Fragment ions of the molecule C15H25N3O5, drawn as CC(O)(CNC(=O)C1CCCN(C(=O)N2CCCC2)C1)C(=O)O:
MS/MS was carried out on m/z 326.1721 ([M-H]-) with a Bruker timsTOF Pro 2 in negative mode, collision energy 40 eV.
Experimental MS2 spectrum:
     mass        RA     label
 326.1761       113
 280.1663       999 C14H22N3O3-
 224.1418       190 C11H18N3O2-
 224.1359        80
 209.0938       118 C10H13N2O3-
 181.1358       439 C10H17N2O-
 166.0884       217 C9H12NO2-
 164.0671        63
 154.0874       594 C8H12NO2-
 136.0763        84  C8H10NO-
 100.0390        70  C4H6NO2-
  98.0247       298  C4H4NO2-
Ion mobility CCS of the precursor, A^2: 179.0
